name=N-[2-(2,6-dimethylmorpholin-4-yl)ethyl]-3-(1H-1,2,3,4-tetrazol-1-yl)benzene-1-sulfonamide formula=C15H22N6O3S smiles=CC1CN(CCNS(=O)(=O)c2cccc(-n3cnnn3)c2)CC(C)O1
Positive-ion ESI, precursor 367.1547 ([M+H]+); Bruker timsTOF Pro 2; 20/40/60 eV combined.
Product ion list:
84.081; 9,
90.034; 32,
117.045; 47,
128.108; 15,
142.123; 29,
224.049; 15,
281.106; 11,
339.149; 100
Ion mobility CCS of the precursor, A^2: 183.9
